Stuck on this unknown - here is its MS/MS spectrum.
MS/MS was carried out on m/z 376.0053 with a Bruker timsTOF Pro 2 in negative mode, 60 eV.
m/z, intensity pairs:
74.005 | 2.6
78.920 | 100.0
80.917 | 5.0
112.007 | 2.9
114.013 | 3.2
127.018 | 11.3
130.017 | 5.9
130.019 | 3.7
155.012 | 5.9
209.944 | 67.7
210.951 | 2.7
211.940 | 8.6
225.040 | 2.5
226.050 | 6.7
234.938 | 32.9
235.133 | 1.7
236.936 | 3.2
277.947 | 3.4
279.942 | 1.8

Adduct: [M-H]-
Neutral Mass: 377.0124
Formula: C14H12BrN5O3
Groups: lactam, benzene ring, imidazole, aryl bromide
Name: 6-bromo-4-[3-(6-oxopiperidin-3-yl)-1,2,4-oxadiazol-5-yl]-2,3-dihydro-1H-1,3-benzodiazol-2-one
Smiles: O=C1CCC(c2noc(-c3cc(Br)cc4[nH]c(=O)[nH]c34)n2)CN1
